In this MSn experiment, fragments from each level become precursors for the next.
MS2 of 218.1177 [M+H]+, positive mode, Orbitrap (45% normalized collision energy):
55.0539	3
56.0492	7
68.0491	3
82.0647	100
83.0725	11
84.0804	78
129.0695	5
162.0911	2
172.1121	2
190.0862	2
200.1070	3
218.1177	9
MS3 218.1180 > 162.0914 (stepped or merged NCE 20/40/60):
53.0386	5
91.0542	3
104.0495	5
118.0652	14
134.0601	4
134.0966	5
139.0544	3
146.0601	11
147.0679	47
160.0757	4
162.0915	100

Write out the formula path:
C13H16NO2+ -(C3H4O)-> C10H12NO+
1. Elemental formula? C13H15NO2
2. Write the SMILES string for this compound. C1=CC2CC3(OC(=O)C=C13)C1CCCCN21
